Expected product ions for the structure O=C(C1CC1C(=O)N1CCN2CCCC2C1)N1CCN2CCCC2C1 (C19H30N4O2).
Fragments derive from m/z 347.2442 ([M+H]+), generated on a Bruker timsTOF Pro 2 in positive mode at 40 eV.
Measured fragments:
mass	I(rel)
84.0806	48
95.0119	34
96.0805	40
108.0804	60
123.0918	172
124.0998	93
125.1071	201
127.1234	1000
138.0550	174
149.1074	106
153.1030	75
175.1236	128
177.1385	181
193.0975	79
193.1337	117
203.1184	66
221.1289	543
264.1722	73
304.2031	68
347.2457	148
CCS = 185.3
